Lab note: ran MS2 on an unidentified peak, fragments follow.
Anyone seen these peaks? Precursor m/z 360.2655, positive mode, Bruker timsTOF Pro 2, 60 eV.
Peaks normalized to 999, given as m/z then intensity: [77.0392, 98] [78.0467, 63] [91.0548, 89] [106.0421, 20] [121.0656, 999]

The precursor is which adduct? [M+H]+
What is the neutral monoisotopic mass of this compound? 359.2573
Give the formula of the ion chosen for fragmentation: C21H34N3O2+
Annotate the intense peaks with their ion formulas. 121.0656 C8H9O+, 91.0548 C7H7+, 78.0467 C6H6+, 77.0392 C6H5+
What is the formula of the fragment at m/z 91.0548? C7H7+
Which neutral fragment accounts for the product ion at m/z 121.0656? C13H25N3O
Do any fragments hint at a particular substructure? 121.0656 = methoxybenzyl; 91.0548 = benzyl/tropylium; 77.0392 = phenyl
Anyone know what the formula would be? C21H33N3O2
How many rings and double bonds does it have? 7
Identify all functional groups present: amide; methoxy; tertiary amine; benzene ring; piperazine
Annotated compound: N-cyclohexyl-3-{4-[(4-methoxyphenyl)methyl]piperazin-1-yl}propanamide
Translate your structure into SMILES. COc1ccc(CN2CCN(CCC(=O)NC3CCCCC3)CC2)cc1
